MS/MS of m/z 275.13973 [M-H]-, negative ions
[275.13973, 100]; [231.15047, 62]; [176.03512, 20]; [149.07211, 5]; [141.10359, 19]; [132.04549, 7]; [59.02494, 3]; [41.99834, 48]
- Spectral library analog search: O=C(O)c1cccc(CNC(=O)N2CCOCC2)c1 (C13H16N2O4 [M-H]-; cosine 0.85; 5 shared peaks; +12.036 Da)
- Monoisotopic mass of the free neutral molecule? 276.1474
- Assigned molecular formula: C15H20N2O3
- Which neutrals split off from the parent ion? CO2 (carbon dioxide) to 231.15047
- Peaks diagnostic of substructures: 41.99834 = cyanate
- What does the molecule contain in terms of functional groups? carboxylic acid; urea; benzene ring; pyrrolidine
- Assigned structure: CC1(C)CCCN1C(=O)NCc1cccc(C(=O)O)c1
- MS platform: Orbitrap ID-X
- CE: NCE 20/30/60 merged
